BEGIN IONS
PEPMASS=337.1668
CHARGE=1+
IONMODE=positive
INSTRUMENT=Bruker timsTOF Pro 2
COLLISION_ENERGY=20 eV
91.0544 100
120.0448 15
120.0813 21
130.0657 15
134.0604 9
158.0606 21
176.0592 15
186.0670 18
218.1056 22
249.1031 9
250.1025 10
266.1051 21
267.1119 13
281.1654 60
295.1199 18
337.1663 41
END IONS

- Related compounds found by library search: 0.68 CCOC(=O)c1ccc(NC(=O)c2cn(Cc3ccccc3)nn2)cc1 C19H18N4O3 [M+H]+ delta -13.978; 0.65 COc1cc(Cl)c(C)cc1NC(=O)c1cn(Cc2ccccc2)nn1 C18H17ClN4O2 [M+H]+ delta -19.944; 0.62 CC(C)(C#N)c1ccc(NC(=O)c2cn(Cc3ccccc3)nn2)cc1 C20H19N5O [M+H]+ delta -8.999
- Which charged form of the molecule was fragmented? [M+H]+
- Composition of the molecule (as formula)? C19H20N4O2
- Interpreted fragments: 158.0606 C10H8NO+, 120.0813 C8H10N+, 91.0544 C7H7+
- Report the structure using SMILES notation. CCCOc1ccccc1NC(=O)c1cn(Cc2ccccc2)nn1
